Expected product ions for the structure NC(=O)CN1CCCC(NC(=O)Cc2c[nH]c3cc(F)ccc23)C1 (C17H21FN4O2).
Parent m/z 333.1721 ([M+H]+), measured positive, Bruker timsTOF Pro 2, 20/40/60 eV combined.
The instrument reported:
Mass	Intensity	Ion
84.081	0.03	C5H10N+
96.081	0.45	C6H10N+
141.103	0.28	C7H13N2O+
148.057	0.35	C9H7FN+
158.130	0.04	C7H16N3O+
176.051	0.03	C10H7FNO+
259.125	0.05	C15H16FN2O+
288.151	0.30	C16H19FN3O+
333.172	1.00	C17H22FN4O2+
